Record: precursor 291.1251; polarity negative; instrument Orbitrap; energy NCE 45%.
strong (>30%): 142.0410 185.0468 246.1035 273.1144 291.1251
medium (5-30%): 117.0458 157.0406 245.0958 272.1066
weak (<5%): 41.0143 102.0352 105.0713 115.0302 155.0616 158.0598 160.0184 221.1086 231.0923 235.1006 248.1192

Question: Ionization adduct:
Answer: [M-H]-
Question: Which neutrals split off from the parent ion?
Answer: H2O (water) to 273.1144
Question: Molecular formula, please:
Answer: C17H16N4O
Question: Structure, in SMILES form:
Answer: Cc1cc(C)cc(C(=O)Nc2ccccc2-c2ncn[nH]2)c1
